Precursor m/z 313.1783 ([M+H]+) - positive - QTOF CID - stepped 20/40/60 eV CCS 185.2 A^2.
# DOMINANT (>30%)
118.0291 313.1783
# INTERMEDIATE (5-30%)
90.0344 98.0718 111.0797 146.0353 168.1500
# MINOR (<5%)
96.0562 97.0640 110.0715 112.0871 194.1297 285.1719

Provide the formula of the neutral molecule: C16H20N6O
Write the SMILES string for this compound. Cn1nc(CC(C)(C)C)cc1NC(=O)c1ccc2[nH]nnc2c1
